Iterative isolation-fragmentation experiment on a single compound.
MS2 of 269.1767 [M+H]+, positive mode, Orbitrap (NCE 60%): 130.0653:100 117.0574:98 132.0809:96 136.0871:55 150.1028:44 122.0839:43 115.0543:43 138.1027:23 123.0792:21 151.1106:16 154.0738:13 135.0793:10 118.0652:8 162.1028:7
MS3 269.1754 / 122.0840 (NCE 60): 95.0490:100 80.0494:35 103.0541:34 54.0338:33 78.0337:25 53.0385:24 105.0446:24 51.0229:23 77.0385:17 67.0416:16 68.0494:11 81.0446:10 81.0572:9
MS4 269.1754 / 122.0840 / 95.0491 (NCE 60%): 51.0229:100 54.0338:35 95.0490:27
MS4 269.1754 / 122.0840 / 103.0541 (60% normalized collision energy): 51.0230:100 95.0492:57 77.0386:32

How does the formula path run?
C16H21N4+, minus C9H11N2 gives C7H10N2+
Formula: C16H20N4
Smiles: c1(C(C)C)cc(N2CCCC2c2cccnc2)ncn1
